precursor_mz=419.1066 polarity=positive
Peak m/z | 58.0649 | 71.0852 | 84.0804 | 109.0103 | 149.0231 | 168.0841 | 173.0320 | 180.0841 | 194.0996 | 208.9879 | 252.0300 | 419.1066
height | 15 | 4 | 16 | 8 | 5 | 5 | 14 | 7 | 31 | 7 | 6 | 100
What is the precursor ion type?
[M+H]+
Which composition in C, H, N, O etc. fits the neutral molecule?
C18H21F3N2O2S2
What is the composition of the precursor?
C18H22F3N2O2S2+
Exercise: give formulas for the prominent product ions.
252.0300 C9H9F3NO2S+, 208.9879 C7H4F3O2S+, 194.0996 C11H16NS+, 180.0841 C10H14NS+, 168.0841 C9H14NS+, 109.0103 C6H5S+, 84.0804 C5H10N+, 58.0649 C3H8N+
Proposed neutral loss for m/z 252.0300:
C9H13NS
Propose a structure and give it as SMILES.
O=S(=O)(NCCN1CCC(c2cccs2)CC1)c1ccc(C(F)(F)F)cc1
Instrument:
Orbitrap ID-X
Which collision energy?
stepped or merged NCE 20/45/60
